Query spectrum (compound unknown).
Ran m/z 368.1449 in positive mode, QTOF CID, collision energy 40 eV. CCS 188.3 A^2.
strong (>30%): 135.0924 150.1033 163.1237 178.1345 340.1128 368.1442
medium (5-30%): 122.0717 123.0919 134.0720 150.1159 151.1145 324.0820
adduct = [M+H]+
formula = C17H22FN3O3S
smiles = CCN(CC)c1ccc(CNS(=O)(=O)c2ccc(F)c(OC)c2)cn1
